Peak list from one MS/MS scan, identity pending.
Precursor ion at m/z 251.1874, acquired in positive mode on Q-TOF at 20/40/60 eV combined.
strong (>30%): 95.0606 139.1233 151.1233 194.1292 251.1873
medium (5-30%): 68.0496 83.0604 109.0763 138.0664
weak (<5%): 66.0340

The [M+H]+ assignment implies a neutral mass of 251.1874 - 1.0073 = 250.1801 Da.
Exam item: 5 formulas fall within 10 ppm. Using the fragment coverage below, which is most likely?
C10H23FN4O2 -1.5 ppm, 0%
C13H22N4O +3.0 ppm, 100%
C12H26O5 +8.4 ppm, 0%
Checked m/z 151.1233 again - fits C9H15N2+ under C13H22N4O, nothing fits under C12H26O5.
Best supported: C13H22N4O, mass error +3.0 ppm, RDBE 5.
Annotated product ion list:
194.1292 C10H16N3O+, loss of C3H7N
151.1233 C9H15N2+, loss of C4H8N2O
139.1233 C8H15N2+, loss of C5H8N2O
138.0664 C6H8N3O+, loss of C7H15N
95.0606 C5H7N2+, loss of C8H16N2O
Cleavage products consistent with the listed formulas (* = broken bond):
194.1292 *C(=O)NCc1cn(CCCC)nc1C
151.1233 *Cc1cn(CCCC)nc1C
139.1233 *c1cn(CCCC)nc1C
138.0664 *C(=O)NCc1cn(*)nc1C
The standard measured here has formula C13H22N4O and structure CCCCn1cc(CNC(=O)NC2CC2)c(C)n1.
